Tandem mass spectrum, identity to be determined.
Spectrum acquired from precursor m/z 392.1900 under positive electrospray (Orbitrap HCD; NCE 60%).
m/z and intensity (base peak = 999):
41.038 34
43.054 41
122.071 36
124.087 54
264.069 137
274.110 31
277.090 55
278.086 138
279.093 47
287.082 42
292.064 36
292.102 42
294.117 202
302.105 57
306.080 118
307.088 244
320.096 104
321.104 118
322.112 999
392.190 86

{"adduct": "[M+H]+", "neutral_mass": "391.1820", "precursor_ion": "C19H24F2N5O2+", "fragments": "322.112 C14H14F2N5O2+; 306.080 C13H10F2N5O2+; 294.117 C13H14F2N5O+; 278.086 C12H10F2N5O+; 264.069 C11H8F2N5O+", "formula": "C19H23F2N5O2", "groups": "lactam; phenol; aniline nitrogen; benzene ring; pyrimidine; aryl fluoride", "smiles": "CC(C)CCN1c2nc(Nc3cc(F)c(O)c(F)c3)ncc2N(C)C(=O)C1C", "name": "BI-D1870"}
